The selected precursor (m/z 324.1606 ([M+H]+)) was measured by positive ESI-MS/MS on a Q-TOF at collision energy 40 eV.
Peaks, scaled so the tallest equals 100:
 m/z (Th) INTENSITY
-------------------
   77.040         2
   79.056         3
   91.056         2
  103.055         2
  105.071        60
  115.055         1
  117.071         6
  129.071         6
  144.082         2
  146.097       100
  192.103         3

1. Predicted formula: C20H21NO3
2. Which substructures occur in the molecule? carboxylic acid; amide; benzene ring; pyrrolidine
3. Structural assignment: c1cccc(C2(C(=O)O)CCN(C(=O)Cc3cccc(C)c3)C2)c1
4. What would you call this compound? 1-[2-(3-methylphenyl)acetyl]-3-phenylpyrrolidine-3-carboxylic acid
